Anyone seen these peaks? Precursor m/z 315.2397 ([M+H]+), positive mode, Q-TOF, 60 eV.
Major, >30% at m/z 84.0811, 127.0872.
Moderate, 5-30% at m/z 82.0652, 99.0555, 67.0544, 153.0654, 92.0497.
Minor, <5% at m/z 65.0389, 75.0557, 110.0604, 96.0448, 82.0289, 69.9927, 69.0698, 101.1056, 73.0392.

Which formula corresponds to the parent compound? C15H30N4O3. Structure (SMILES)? CCCC(CNC(=O)N1CCC(NC(=O)NC)CC1)OCC.
